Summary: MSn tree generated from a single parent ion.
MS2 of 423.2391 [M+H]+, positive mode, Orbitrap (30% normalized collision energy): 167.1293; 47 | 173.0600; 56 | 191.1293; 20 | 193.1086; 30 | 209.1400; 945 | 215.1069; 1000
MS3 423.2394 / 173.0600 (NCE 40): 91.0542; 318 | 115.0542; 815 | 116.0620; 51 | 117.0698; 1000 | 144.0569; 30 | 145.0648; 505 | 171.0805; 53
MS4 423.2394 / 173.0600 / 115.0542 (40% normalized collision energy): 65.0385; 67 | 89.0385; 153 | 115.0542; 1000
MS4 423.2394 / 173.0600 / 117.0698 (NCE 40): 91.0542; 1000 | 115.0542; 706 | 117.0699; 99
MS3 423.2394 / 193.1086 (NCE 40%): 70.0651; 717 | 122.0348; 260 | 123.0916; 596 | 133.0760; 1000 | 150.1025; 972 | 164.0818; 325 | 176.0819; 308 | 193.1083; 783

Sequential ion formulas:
C24H31N4O3+, minus C13H22N4O gives C11H9O2+, minus C2H2O2 gives C9H7+
C24H31N4O3+, minus C13H22N4O gives C11H9O2+, minus C2O2 gives C9H9+
C24H31N4O3+, minus C15H18O2 gives C9H13N4O+
FORMULA: C24H30N4O3
SMILES: CC(=O)Nc1cn[nH]c1C1CCCN(C(=O)Cc2coc3cc(C)c(C(C)C)cc23)C1
